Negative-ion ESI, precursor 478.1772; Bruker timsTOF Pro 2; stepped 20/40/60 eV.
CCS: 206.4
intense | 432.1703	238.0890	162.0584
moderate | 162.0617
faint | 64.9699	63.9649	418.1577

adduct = [M+HCOO]-
neutral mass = 433.1784
precursor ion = C21H28N5O6S-
fragments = 432.1703 C20H26N5O4S-; 162.0584 C6H12NO2S-; 64.9699 HO2S-
neutral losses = CH2O2 (formic acid from the adduct) to 432.1703
formula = C20H27N5O4S
rdbe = 10
groups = amide; methoxy; sulfonamide; benzene ring
smiles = c1(S(=O)(=O)N2CCCCCC2)ccc(OC)c(C(=O)NCc2nnc3n2CCC3)c1
